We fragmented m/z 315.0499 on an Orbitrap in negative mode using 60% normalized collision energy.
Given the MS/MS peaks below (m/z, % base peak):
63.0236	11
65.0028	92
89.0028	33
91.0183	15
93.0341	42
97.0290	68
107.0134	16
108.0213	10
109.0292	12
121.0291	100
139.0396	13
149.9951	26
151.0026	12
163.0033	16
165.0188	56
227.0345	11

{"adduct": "[M-H]-", "neutral_mass": "316.0583", "precursor_ion": "C16H11O7-", "fragments": "165.0188 C8H5O4-; 163.0033 C8H3O4-; 151.0026 C7H3O4-; 109.0292 C6H5O2-; 107.0134 C6H3O2-; 93.0341 C6H5O-; 91.0183 C6H3O-; 89.0028 C6HO-", "diagnostic_ions": "151.0026 = flavonoid A-ring RDA ion (1,3A-)", "formula": "C16H12O7", "rdbe": "11", "class": "Flavones", "np_class": "Shikimates and Phenylpropanoids; Flavonoids; Flavonols", "groups": "phenol; methoxy; benzene ring", "smiles": "O(C)c1cc(O)c2c(=O)c(O)c(-c3ccc(O)c(O)c3)oc2c1", "name": "Rhamnetin"}
